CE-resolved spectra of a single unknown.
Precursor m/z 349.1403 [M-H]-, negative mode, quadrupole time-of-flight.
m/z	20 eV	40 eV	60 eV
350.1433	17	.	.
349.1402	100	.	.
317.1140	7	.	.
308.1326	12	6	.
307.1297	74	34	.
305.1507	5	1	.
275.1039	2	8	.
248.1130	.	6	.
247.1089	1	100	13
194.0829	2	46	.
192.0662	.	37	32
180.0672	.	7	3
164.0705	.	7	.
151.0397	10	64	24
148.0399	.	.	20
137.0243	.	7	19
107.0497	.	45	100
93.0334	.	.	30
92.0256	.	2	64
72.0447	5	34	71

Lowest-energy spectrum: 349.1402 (C17H21N2O6-) on top. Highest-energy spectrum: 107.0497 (C7H7O-) on top.
{"formula": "C17H22N2O6", "smiles": "O=C(O)CN(CC1CN(C(=O)c2cccc(OC)c2)CCO1)C(C)=O"}
